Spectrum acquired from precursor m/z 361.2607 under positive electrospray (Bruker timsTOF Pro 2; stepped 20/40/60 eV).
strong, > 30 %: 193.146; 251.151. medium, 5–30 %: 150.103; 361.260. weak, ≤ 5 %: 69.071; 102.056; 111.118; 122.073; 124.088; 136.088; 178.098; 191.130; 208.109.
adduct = [M+H]+
neutral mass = 360.2525
precursor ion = C20H33N4O2+
fragments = 251.151 C12H19N4O2+; 193.146 C10H17N4+; 191.130 C10H15N4+; 150.103 C8H12N3+
formula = C20H32N4O2
rdbe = 7
groups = amide; aniline nitrogen; piperazine; pyrazole
smiles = CCC1CCCCC1OCC(=O)N1CCN(c2cc(C3CC3)n[nH]2)CC1
